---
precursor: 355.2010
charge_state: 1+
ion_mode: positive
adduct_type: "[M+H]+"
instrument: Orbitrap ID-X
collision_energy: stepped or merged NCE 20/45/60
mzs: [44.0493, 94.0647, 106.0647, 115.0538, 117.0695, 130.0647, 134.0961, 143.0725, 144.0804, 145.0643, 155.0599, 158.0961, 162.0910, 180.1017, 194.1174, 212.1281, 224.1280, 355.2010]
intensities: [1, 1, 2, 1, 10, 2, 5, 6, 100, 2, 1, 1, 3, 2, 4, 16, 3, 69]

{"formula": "C21H26N2O3", "fragments": "212.1281 C11H18NO3+; 194.1174 C11H16NO2+; 144.0804 C10H10N+; 143.0725 C10H9N+; 134.0961 C9H12N+; 117.0695 C9H9+", "class": "Yohimbine alkaloids", "np_class": "Alkaloids; Tryptophan alkaloids", "groups": "ester; alcohol; methoxy; tertiary amine; benzene ring; indole; piperidine", "smiles": "COC(=O)C1C(O)CCC2CN3CCc4c([nH]c5ccccc45)C3CC21"}
